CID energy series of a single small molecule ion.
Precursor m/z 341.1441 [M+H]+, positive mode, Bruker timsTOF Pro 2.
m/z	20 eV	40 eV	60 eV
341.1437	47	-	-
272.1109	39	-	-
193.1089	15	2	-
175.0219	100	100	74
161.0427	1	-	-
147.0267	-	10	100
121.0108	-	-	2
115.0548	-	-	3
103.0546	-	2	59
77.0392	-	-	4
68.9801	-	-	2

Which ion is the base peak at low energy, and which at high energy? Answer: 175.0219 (C10H7OS+) and 147.0267 (C9H7S+), respectively.
Fragments: 272.1109 C16H18NOS+, 193.1089 C9H13N4O+, 175.0219 C10H7OS+, 147.0267 C9H7S+
Formula: C18H20N4OS
Smiles: Cc1ccc2sc(C(=O)N3CCCC(Cn4cncn4)C3)cc2c1
